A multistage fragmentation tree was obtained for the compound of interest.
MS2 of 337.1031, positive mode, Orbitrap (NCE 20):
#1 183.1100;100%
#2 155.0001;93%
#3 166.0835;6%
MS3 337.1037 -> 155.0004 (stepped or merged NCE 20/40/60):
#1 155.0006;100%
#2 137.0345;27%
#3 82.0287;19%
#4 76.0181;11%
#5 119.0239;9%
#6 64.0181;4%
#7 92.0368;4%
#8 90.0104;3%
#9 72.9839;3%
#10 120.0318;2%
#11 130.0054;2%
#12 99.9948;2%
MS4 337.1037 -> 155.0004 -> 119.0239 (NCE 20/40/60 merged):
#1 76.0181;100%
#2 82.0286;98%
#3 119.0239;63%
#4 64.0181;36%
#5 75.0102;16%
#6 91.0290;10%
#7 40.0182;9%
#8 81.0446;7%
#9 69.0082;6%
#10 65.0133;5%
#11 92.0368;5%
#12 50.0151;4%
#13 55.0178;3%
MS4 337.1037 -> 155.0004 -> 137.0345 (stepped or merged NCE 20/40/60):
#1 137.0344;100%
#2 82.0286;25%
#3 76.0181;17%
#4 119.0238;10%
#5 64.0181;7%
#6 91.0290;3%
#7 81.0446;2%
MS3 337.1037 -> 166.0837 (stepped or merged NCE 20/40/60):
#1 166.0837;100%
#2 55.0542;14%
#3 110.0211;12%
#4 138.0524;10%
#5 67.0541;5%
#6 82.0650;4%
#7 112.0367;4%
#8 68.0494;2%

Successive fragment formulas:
C13H17ClF3N4O+ -(C7H13F3N2)-> C6H4ClN2O+ -(ClH)-> C6H3N2O+
C13H17ClF3N4O+ -(C6H6ClN3O)-> C7H11F3N+
How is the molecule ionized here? [M+H]+
So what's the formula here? C13H16ClF3N4O
Connectivity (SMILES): C(=O)(NCC1CCN(CC(F)(F)F)C1)Nc1cncc(Cl)c1
